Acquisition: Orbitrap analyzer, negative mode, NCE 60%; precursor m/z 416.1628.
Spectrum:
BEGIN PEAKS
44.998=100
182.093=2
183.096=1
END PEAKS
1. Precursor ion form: [M+HCOO]-
2. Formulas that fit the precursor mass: C20H22FN3O3 (+0.2 ppm), C8H22F5N9S (+1.9 ppm), C14H23FN7O2P (+3.0 ppm); 37 CHNOPSFCl formulas within 5 ppm
3. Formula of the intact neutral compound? C20H22FN3O3
4. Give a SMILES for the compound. CC(C)(NCC(O)Cn1c(-c2ccccc2)noc1=O)c1cccc(F)c1
